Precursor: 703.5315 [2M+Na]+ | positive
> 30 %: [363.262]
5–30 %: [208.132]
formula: C19H36N2O3
smiles: CCC(CC)(CC)CNC(=O)N1CCC(OCC2CCCO2)CC1
name: N-(2,2-diethylbutyl)-4-[(oxolan-2-yl)methoxy]piperidine-1-carboxamide
instrument: Bruker timsTOF Pro 2
collision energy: 60 eV
ccs: 269.0
